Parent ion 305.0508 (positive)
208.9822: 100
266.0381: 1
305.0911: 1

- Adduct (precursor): [M+H]+
- Formula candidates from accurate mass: C15H13ClN2OS (-0.6 ppm), C13H9FN4O2S (+1.6 ppm), C10H13ClF4N2S (+3.7 ppm); 30 CHNOPSFCl formulas within 5 ppm
- Suggest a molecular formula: C15H13ClN2OS
- Annotated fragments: 208.9822 C10H6ClOS+
- rdbe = 10
- Annotated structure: Cc1ccc2c(Cl)c(C(=O)n3nc(C)cc3C)sc2c1
- Instrument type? Orbitrap ID-X
- Which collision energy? 15% (normalized)
